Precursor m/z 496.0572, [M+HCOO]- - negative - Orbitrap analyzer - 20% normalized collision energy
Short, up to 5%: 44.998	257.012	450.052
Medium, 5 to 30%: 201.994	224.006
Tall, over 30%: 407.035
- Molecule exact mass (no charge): 451.0594
- Molecular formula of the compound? C18H13ClF3N7S
- Give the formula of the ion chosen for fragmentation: C19H14ClF3N7O2S-
- Assign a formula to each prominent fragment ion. 224.006 C9H7ClN3S-
- Inferred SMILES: Cn1c(SCc2nnnn2-c2ccc(C(F)(F)F)cc2)nnc1-c1ccccc1Cl
